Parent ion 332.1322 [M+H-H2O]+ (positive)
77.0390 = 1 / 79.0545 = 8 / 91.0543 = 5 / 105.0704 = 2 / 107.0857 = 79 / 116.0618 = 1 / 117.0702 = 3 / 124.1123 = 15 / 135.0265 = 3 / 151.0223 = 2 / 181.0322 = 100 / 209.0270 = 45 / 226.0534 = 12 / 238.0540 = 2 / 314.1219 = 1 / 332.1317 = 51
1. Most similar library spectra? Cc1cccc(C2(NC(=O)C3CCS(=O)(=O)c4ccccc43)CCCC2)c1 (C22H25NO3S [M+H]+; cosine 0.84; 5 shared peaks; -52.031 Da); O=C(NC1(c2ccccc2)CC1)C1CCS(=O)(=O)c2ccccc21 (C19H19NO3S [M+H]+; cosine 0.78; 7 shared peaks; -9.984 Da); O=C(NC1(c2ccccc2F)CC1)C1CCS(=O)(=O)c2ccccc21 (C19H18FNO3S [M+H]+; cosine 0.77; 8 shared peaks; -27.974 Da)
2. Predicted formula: C18H23NO4S
3. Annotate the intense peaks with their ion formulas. 226.0534 C10H12NO3S+, 209.0270 C10H9O3S+, 181.0322 C9H9O2S+, 124.1123 C8H14N+, 107.0857 C8H11+
4. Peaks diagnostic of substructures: 91.0543 = benzyl/tropylium
5. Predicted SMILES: O=C(NCC1(C2(O)CCC2)CC1)C1CCS(=O)(=O)c2ccccc21
6. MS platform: Bruker timsTOF Pro 2
7. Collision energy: 20 eV
8. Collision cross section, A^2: 173.3
